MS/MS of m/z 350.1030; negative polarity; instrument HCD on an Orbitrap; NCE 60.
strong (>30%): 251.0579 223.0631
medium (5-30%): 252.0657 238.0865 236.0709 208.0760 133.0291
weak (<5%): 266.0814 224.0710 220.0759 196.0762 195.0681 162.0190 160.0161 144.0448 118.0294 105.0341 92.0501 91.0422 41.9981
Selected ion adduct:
[M-H]-
Proposed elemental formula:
C20H17NO5
Deduced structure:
C(C#C)Oc1ccc(C=CC(=O)Nc2ccccc2C(=O)O)cc1OC
